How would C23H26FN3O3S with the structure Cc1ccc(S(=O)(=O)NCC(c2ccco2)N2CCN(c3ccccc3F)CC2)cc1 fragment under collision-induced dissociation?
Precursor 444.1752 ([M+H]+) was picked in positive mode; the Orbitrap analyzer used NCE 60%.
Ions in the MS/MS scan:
44.0495 2 C2H6N+
53.0385 2 C4H5+
65.0385 8 C5H5+
80.0494 46 C5H6N+
81.0334 28 C5H5O+
81.0572 5 C5H7N+
91.0541 60 C7H7+
108.0443 19 C6H6NO+
109.0522 100 C6H7NO+
109.0647 65
119.0603 87 C7H7N2+
138.0714 22 C8H9FN+
139.0212 5 C7H7OS+
155.0161 23 C7H7O2S+
179.0981 2 C10H12FN2+
181.1138 21 C10H14FN2+
